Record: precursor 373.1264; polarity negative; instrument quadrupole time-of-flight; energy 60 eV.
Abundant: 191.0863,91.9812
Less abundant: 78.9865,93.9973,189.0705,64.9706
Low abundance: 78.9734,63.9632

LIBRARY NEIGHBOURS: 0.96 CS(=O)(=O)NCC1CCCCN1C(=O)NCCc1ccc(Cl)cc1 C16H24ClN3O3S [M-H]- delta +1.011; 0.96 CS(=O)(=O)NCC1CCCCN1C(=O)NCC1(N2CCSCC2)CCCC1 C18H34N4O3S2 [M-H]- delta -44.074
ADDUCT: [M-H]-
FORMULA: C16H26N2O4S2
FRAGMENTS: 191.0863 C7H15N2O2S-, 91.9812 CH2NO2S-, 78.9865 CH3O2S-
GROUPS: sulfonamide, benzene ring, piperidine
SMILES: CCc1ccc(CS(=O)(=O)N2CCCCC2CNS(C)(=O)=O)cc1
NAME: N-({1-[(4-ethylphenyl)methanesulfonyl]piperidin-2-yl}methyl)methanesulfonamide
